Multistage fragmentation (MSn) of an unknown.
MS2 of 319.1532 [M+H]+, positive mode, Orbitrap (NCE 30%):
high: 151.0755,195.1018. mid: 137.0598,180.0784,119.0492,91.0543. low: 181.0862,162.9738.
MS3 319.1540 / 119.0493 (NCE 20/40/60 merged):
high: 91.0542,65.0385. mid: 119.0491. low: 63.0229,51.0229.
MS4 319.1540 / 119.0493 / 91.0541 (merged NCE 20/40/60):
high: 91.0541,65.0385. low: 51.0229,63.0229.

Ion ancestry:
C18H23O5+, minus C10H16O4 gives C8H7O+, minus CO gives C7H7+
FORMULA: C18H22O5
NP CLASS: Shikimates and Phenylpropanoids / Stilbenoids / Monomeric stilbenes
SMILES: COc1ccc(CCc2cc(OC)c(OC)c(OC)c2)cc1O
NAME: Erianin
MAIN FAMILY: Orchidaceae
